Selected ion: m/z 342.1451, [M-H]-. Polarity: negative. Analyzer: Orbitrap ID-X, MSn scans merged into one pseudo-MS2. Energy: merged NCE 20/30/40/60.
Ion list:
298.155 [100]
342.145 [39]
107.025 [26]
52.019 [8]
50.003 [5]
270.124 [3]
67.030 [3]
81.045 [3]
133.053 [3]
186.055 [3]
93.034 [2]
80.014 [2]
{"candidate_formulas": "C19H22FN3S (+1.5 ppm), C16H23F2N3OS (-1.8 ppm), C18H21N3O4 (-2.4 ppm), C11H21N9O2S (-4.4 ppm), C11H26N3O7P (+4.5 ppm); 24 CHNOPSFCl formulas within 5 ppm", "formula": "C18H21N3O4", "rdbe": "10", "groups": "carboxylic acid; amide; benzene ring; pyrrolidine; pyrazole", "smiles": "O=C(Cn1ccc(C(=O)O)n1)N1CCCC1c1ccc(OCC)cc1"}
